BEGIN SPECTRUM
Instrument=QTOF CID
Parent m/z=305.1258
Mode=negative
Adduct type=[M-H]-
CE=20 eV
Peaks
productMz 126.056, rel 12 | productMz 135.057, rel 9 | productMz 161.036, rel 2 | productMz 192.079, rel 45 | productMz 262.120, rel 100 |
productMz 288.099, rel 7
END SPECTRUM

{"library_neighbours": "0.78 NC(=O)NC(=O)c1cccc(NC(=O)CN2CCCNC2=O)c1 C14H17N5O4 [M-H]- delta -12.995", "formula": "C14H18N4O4", "precursor_ion": "C14H17N4O4-", "smiles": "CCCC(=O)NCC(=O)Nc1cccc(C(=O)NC(N)=O)c1"}
